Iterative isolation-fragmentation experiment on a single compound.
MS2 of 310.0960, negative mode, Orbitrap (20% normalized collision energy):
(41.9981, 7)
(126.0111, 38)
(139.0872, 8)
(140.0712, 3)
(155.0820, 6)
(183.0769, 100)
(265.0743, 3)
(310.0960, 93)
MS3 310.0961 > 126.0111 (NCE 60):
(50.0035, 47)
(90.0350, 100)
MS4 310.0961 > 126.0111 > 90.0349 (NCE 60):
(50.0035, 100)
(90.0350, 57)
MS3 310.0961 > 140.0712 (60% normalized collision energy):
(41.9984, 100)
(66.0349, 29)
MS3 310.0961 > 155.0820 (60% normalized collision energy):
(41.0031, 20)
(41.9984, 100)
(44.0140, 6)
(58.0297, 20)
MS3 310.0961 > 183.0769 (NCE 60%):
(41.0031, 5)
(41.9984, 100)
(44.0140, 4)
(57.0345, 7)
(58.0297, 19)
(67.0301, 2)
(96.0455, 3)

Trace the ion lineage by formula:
C14H17ClN3O3- -(C8H12N2O3)-> C6H5ClN- -(ClH)-> C6H4N-
C14H17ClN3O3- -(C7H7ClN2O)-> C7H10NO2-
C14H17ClN3O3- -(C7H6ClNO)-> C7H11N2O2-
C14H17ClN3O3- -(C6H6ClN)-> C8H11N2O3-
Q: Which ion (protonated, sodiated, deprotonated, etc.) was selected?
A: [M-H]-
Q: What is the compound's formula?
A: C14H18ClN3O3
Q: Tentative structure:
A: NC(=O)C1(O)CCCN(CC(=O)Nc2ccccc2Cl)C1
